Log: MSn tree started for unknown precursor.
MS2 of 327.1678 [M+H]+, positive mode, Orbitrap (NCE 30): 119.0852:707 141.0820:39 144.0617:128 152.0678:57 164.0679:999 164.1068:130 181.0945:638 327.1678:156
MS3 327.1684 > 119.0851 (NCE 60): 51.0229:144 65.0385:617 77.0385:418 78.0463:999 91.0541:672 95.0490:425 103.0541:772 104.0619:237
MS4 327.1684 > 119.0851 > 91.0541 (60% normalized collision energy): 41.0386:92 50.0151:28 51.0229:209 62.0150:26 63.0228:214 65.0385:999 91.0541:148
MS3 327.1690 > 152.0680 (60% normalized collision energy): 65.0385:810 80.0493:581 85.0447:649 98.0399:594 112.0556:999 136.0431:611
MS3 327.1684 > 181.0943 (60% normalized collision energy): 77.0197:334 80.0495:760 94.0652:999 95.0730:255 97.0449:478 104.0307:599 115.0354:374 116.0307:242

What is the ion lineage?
C17H22F3N2O+ -(C8H11F3N2O)-> C9H11+ -(C2H4)-> C7H7+
C17H22F3N2O+ -(C11H13NO)-> C6H9F3N+
C17H22F3N2O+ -(C10H10O)-> C7H12F3N2+
Formula: C17H21F3N2O
Smiles: CCc1cccc(CC(=O)NCC23CNCC2(C(F)(F)F)C3)c1
Name: rac-2-(3-ethylphenyl)-N-{[(1R,5S)-5-(trifluoromethyl)-3-azabicyclo[3.1.0]hexan-1-yl]methyl}acetamide
